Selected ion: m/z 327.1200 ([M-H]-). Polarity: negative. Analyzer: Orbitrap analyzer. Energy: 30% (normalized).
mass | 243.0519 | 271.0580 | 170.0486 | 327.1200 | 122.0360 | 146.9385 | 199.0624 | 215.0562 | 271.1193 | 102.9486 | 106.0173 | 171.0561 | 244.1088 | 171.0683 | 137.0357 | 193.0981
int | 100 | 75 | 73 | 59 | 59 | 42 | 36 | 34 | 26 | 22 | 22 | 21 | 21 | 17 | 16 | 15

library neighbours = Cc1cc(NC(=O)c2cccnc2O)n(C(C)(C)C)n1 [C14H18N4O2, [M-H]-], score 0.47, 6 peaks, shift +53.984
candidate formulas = C14H20N2O7 (+0.7 ppm), C13H18F2N6S (-2.7 ppm), C15H16N6O3 (-3.4 ppm); 30 CHNOPSFCl formulas within 5 ppm
formula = C15H16N6O3
fragments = 271.0580 C11H7N6O3-, 244.1088 C13H14N3O2-
groups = ester; pyridine; pyrazole
smiles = CC(C)(C)OC(=O)c1ccc(-n2[nH]cc(-n3ccnn3)c2=O)nc1
name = IOX4
